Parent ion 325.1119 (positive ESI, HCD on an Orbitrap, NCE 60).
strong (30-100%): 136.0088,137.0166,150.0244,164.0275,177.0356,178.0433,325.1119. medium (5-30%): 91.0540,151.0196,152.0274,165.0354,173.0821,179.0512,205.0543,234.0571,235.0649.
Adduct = [M+H]+
Neutral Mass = 324.1045
Precursor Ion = C17H17N4OS+
Fragments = 178.0433 C8H8N3S+; 164.0275 C7H6N3S+; 136.0088 C6H4N2S+
Diagnostic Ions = 91.0540 = benzyl/tropylium
Formula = C17H16N4OS
Rdbe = 12
Groups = lactam, benzene ring, pyridine, piperazine, thiazole
Smiles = O=C1CN(c2nc3cnccc3s2)CCN1Cc1ccccc1
